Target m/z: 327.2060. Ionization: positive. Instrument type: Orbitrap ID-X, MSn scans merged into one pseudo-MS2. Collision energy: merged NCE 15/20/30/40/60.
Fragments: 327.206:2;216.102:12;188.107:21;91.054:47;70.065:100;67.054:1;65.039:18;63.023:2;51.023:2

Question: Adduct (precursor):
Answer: [M+H]+
Question: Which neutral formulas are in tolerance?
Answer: C12H30N4O4S (-0.2 ppm), C10H24F2N8O2 (-0.9 ppm), C20H26N2O2 (-2.2 ppm), C13H23FN8O (+2.6 ppm), C13H26N8S (-4.3 ppm); 12 CHNOPSFCl formulas within 5 ppm
Question: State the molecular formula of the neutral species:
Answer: C20H26N2O2
Question: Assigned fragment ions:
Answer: 188.107 C12H14NO+; 91.054 C7H7+; 70.065 C4H8N+
Question: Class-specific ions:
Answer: 91.054 = benzyl/tropylium; 70.065 = pyrrolinium (proline/pyrrolidine immonium)
Question: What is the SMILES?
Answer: O=C(NCC1(C2CC2)CC1)C1CCCN1C(=O)Cc1ccccc1
